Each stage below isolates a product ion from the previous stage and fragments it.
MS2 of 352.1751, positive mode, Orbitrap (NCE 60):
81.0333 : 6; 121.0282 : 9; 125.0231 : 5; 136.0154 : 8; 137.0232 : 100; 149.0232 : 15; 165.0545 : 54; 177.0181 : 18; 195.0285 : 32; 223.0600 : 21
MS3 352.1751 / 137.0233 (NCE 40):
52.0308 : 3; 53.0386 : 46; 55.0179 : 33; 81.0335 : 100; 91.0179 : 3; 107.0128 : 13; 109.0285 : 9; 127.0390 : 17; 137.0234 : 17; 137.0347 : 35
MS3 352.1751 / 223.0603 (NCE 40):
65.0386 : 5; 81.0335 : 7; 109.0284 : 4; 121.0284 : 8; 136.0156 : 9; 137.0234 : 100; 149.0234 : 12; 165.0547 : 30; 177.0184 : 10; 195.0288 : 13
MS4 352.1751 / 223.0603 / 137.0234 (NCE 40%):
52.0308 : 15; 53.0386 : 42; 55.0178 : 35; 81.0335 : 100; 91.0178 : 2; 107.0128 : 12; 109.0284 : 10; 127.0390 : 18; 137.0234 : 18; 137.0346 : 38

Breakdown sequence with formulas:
C18H26NO6+, minus C11H21NO3 gives C7H5O3+
C18H26NO6+, minus C7H15NO gives C11H11O5+, minus C4H6O2 gives C7H5O3+
Selected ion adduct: [M+H]+. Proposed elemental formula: C18H25NO6. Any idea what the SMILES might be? CCOc1cc(C(=O)N(C)CC2CCCCO2)ccc1OCC(=O)O.
